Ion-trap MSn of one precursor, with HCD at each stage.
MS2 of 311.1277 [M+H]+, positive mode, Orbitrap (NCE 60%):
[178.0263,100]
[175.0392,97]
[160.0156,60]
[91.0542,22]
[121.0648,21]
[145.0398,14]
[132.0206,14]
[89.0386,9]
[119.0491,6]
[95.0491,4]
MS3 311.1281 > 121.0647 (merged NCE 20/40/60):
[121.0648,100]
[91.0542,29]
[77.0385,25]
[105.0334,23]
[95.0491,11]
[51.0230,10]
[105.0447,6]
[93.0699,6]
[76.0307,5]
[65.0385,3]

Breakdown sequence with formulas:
C19H19O4+ -(C11H10O3)-> C8H9O+
formula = C19H18O4
name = Ovalitenin B
smiles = COc1c(C(=O)CC(OC)c2ccccc2)ccc2occc12
